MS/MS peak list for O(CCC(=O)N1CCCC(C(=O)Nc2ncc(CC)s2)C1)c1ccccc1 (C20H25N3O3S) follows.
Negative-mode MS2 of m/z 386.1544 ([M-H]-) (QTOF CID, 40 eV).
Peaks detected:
93.0350[1.00] <C6H5O-> / 206.0941[0.65] / 292.1129[0.49] <C14H18N3O2S-> / 127.0336[0.24] <C5H7N2S-> / 238.1023[0.11] <C11H16N3OS-> / 152.0812[0.11] / 300.1360[0.10] / 96.0453[0.04] <C5H6NO->
Ion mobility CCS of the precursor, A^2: 196.0
